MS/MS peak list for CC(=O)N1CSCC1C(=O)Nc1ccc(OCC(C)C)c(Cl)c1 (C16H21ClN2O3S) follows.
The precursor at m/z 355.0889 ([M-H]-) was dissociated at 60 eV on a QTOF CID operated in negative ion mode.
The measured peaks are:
strong: 140.998, 167.986 [C7H3ClNO2-]
medium: 132.009 [C7H2NO2-]
weak: 84.975 [C3HOS-], 210.021
Ion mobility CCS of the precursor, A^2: 201.0
